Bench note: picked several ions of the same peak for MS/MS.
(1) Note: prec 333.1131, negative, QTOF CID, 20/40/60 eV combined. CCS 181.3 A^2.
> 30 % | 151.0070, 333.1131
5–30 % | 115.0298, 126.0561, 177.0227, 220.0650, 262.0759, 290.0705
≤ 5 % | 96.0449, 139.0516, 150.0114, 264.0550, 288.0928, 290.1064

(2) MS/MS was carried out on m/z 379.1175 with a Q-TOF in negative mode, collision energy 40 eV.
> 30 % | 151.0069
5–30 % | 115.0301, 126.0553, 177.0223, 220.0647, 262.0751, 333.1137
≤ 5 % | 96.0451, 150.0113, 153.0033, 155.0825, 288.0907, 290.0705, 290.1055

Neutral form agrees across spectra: 334.1204 from 333.1131 as [M-H]-, 334.1193 from 379.1175 as [M+HCOO]-.
- Write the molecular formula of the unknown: C16H19ClN4O2
- Formula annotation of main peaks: from the [M-H]- precursor, 290.0705 C14H13ClN3O2-; 262.0759 C13H13ClN3O-; 177.0227 C9H6ClN2-; 151.0070 C7H4ClN2-; 115.0298 C7H3N2-
- Deduced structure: N#Cc1ccc(N2CCN(C3(C(N)=O)CCOC3)CC2)cc1Cl
